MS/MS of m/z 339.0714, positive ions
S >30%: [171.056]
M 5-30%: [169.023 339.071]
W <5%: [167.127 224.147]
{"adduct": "[M+H]+", "neutral_mass": "338.0638", "candidate_formulas": "C17H11FN4OS (+1.1 ppm), C9H21ClFN2O4PS (+2.7 ppm), C18H20Cl2S (-6.4 ppm), C11H22Cl2FO4P (+7.2 ppm), C9H18ClF2N2O5P (+9.3 ppm); 109 CHNOPSFCl formulas within 10 ppm", "formula": "C17H11FN4OS", "precursor_ion": "C17H12FN4OS+", "smiles": "O=C(Nc1nc2ccc(F)cc2s1)c1c[nH]nc1-c1ccccc1", "instrument": "Bruker timsTOF Pro 2", "collision_energy": "20 eV", "ccs": "174.1"}
